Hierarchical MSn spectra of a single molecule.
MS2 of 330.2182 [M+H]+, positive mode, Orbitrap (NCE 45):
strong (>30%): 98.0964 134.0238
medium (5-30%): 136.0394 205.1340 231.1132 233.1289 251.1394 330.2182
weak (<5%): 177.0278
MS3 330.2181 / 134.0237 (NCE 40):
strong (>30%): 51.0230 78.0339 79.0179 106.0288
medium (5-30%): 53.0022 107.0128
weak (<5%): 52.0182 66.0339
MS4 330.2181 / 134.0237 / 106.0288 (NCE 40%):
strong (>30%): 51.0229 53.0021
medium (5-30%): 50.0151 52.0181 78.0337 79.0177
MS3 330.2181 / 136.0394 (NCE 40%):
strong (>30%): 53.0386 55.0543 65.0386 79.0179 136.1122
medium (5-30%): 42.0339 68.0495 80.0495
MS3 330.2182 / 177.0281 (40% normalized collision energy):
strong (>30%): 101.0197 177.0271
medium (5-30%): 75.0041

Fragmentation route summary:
C19H28N3O2+, minus C12H24N2 gives C7H4NO2+, minus CO gives C6H4NO+
C19H28N3O2+, minus C12H22N2 gives C7H6NO2+
Formula: C19H27N3O2
Which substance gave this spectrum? 1-[5-(azepane-1-carbonyl)pyridine-3-carbonyl]azepane
SMILES: O=C(c1cncc(C(=O)N2CCCCCC2)c1)N1CCCCCC1
